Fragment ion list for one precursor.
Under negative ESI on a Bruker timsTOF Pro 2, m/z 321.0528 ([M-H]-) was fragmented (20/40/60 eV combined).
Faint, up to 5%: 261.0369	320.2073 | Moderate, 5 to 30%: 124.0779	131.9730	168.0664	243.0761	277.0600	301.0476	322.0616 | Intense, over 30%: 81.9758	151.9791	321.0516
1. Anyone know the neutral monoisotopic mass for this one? 322.0599
2. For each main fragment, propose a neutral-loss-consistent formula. 151.9791 C4HF3NS-; 131.9730 C4F2NS-; 81.9758 C3NS-
3. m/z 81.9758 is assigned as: C3NS-
4. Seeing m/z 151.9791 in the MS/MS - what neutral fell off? C8H11NO3
5. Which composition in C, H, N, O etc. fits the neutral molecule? C12H13F3N2O3S
6. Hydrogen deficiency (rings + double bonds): 6
7. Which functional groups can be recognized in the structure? carboxylic acid, amide, thiazole, trifluoromethyl
8. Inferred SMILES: CCC(NC(=O)C1CC1C(=O)O)c1nc(C(F)(F)F)cs1
